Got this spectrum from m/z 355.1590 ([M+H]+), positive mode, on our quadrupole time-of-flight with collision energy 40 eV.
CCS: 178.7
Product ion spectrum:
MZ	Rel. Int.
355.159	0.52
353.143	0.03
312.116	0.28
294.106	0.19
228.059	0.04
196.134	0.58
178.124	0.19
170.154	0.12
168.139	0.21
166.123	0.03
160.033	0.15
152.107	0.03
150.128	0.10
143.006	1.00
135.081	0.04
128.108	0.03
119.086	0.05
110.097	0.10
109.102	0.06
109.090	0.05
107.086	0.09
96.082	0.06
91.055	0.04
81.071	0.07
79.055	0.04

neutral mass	354.1510
precursor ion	C18H25ClFN2O2+
formula	C18H24ClFN2O2
smiles	CN1CCC(C2OCCC2C(=O)NCc2c(F)cccc2Cl)CC1
name	(2R,3S)-N-[(2-chloro-6-fluorophenyl)methyl]-2-(1-methylpiperidin-4-yl)oxolane-3-carboxamide
